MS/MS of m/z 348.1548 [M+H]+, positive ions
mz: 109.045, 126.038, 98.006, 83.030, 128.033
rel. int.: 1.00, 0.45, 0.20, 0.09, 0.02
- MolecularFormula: C18H22FN3OS
- Identify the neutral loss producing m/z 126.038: C12H15FN2O
- Give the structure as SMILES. CCC(NC(=O)N(Cc1ccccc1F)C1CCC1)c1nccs1
- Instrument: Bruker timsTOF Pro 2
- CE: 60 eV
- Collision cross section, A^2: 178.2
